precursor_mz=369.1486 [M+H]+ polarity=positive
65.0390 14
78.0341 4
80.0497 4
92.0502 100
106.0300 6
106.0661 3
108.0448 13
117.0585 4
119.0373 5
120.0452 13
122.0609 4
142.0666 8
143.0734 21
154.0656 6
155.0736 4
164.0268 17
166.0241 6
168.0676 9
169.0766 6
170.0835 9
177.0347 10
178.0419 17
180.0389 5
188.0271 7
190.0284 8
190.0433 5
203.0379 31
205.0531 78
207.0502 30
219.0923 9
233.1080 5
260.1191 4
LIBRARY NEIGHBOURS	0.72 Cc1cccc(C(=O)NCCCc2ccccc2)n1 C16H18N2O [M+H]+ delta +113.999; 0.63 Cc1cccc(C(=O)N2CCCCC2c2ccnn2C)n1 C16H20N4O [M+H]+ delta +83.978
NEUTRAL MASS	368.1404
CANDIDATE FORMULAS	C20H23F3OS (-2.3 ppm), C20H21ClN4O (+2.5 ppm), C17H27ClF2O2S (+6.8 ppm), C12H22F2N6O3S (-7.9 ppm); 98 CHNOPSFCl formulas within 10 ppm
FORMULA	C20H21ClN4O
FRAGMENTS	205.0531 C11H10ClN2+, 203.0379 C11H8ClN2+, 178.0419 C10H9ClN+, 164.0268 C9H7ClN+, 143.0734 C10H9N+, 120.0452 C7H6NO+, 108.0448 C6H6NO+, 92.0502 C6H6N+
SMILES	CN(C)Cc1ccc(C(=O)N2CCn3c(cc4c(Cl)cccc43)C2)cn1
INSTRUMENT	Bruker timsTOF Pro 2
COLLISION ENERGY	60 eV
CCS	198.5
